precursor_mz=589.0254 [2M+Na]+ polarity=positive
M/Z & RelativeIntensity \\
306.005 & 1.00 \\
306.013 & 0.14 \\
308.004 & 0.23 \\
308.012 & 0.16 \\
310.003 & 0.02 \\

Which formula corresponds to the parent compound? C11H10ClN3O2S
Instrument: Bruker timsTOF Pro 2
Energy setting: 20 eV
Collision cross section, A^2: 238.9
